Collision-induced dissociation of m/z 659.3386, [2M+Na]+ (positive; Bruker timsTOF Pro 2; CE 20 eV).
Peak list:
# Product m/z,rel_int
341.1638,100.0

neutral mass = 318.1744
formula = C18H23FN2O2
fragments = 341.1638 C18H23FN2NaO2+
